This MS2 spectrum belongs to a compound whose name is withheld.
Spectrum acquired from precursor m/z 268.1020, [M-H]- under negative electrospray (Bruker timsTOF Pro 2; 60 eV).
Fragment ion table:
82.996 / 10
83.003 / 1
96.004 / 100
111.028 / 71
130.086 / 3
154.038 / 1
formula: C13H19NO3S
smiles: CCC(C)(CC(=O)O)NC(=O)CCc1ccsc1
